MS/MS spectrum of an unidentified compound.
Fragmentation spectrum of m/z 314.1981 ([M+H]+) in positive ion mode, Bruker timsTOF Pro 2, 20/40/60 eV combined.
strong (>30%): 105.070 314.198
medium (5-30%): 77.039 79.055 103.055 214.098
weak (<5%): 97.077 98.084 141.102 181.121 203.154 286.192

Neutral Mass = 313.1903
Precursor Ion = C17H24N5O+
Fragments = 105.070 C8H9+; 103.055 C8H7+; 79.055 C6H7+; 77.039 C6H5+
Diagnostic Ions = 77.039 = phenyl
Formula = C17H23N5O
Rdbe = 9
Groups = amide, tertiary amine, benzene ring
Smiles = Cc1ccccc1CN1CCCN(C(=O)Cn2ccnn2)CC1
Name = 1-{4-[(2-methylphenyl)methyl]-1,4-diazepan-1-yl}-2-(1H-1,2,3-triazol-1-yl)ethan-1-one
